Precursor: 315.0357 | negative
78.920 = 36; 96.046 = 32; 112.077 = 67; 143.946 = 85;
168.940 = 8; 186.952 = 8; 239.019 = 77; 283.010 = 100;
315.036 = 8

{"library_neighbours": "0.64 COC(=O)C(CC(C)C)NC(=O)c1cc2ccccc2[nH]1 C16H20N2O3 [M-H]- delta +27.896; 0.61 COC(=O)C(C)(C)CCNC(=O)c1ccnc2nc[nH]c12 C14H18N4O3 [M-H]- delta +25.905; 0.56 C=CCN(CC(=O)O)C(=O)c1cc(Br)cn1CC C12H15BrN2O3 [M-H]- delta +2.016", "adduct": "[M-H]-", "neutral_mass": "316.0423", "formula": "C12H17BrN2O3", "fragments": "283.010 C11H12BrN2O2-; 239.019 C10H12BrN2-; 186.952 C5H4BrN2O-; 168.940 C5H2BrN2-; 143.946 C4H3BrN-; 112.077 C6H10NO-; 96.046 C5H6NO-; 78.920 Br-", "diagnostic_ions": "78.920 = bromide", "smiles": "CC(C)(CCC(=O)OC)NC(=O)c1cc(Br)c[nH]1", "name": "methyl 4-[(4-bromo-1H-pyrrol-2-yl)formamido]-4-methylpentanoate", "instrument": "Bruker timsTOF Pro 2", "collision_energy": "20/40/60 eV combined", "ccs": "169.8"}
